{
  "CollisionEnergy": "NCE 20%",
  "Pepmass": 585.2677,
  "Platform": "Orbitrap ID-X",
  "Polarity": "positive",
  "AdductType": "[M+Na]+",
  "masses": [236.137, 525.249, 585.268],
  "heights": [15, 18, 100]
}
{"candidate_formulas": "C30H42O10 (+1.2 ppm), C20H48ClN8O2PS2 (+3.0 ppm), C29H45F3O3S2 (+4.0 ppm), C21H41F3N6O6S (+4.3 ppm); 174 CHNOPSFCl formulas within 5 ppm", "formula": "C30H42O10", "class": "Diterpenoids", "smiles": "CCCC(=O)OC1C(C)CC2(OC(C)=O)C(=O)C3(C)C4CC(C)(C)C(OC(C)=O)C4C(=O)C3(C)C(OC(C)=O)C12"}
